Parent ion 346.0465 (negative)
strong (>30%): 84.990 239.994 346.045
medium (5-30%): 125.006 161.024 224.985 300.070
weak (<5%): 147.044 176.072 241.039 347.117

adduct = [M-H]-
formula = C13H12F3N3O3S
smiles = FC(F)(F)Oc1ccc(S(=O)(=O)N2CC(c3cc[nH]n3)C2)cc1
instrument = Bruker timsTOF Pro 2
collision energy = stepped 20/40/60 eV
ccs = 168.1
